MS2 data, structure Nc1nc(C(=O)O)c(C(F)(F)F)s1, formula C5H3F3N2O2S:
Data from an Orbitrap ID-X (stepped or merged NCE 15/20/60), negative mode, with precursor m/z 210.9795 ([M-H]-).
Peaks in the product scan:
intense at m/z 57.9752 88.0000 108.0063 166.9893 [C4H2F3N2S-].
moderate at m/z 133.0015.
